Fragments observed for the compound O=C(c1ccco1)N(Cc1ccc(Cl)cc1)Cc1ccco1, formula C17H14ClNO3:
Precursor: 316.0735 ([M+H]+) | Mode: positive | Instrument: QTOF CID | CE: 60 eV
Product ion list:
125.016 88% C7H6Cl+
99.000 8%
95.013 19% C5H3O2+
89.039 14% C7H5+
81.034 100% C5H5O+
Ion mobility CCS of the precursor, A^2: 169.7
